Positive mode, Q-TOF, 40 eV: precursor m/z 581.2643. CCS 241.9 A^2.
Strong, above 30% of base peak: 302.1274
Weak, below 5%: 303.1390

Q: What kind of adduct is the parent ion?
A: [2M+Na]+
Q: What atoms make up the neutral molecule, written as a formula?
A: C17H17N3O
Q: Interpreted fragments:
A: 302.1274 C17H17N3NaO+
